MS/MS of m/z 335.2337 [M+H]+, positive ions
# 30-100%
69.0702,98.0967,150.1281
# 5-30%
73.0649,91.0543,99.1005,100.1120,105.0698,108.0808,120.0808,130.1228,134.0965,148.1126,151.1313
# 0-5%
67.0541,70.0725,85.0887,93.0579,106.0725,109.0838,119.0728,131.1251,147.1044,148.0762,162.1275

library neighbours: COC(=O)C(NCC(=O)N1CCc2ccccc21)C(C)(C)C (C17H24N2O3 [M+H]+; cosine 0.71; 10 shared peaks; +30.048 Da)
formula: C19H30N2O3
fragments: 150.1281 C10H16N+, 148.1126 C10H14N+, 134.0965 C9H12N+, 130.1228 C7H16NO+, 120.0808 C8H10N+, 108.0808 C7H10N+, 98.0967 C6H12N+, 69.0702 C5H9+
diagnostic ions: 91.0543 = benzyl/tropylium
smiles: COC(=O)C(NCC(=O)Nc1c(C)cccc1C(C)C)C(C)(C)C
name: methyl 3,3-dimethyl-2-[({[2-methyl-6-(propan-2-yl)phenyl]carbamoyl}methyl)amino]butanoate
instrument: Bruker timsTOF Pro 2
collision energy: 60 eV
ccs: 184.6
